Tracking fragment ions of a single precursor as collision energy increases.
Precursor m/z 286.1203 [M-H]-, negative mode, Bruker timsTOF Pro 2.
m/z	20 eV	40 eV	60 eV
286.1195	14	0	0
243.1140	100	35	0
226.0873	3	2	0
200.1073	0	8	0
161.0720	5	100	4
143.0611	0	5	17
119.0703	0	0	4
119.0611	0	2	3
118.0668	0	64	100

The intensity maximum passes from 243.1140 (C14H15N2O2-) at low energy to 118.0668 (C8H8N-) at high energy.
{"fragments": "243.1140 C14H15N2O2-, 161.0720 C9H9N2O-, 143.0611 C9H7N2-, 118.0668 C8H8N-", "formula": "C15H17N3O3", "smiles": "CC1CC1C(=O)Nc1ccc(C2CC(=O)NC(=O)N2)cc1", "name": "N-[4-(2,6-dioxo-1,3-diazinan-4-yl)phenyl]-2-methylcyclopropane-1-carboxamide"}
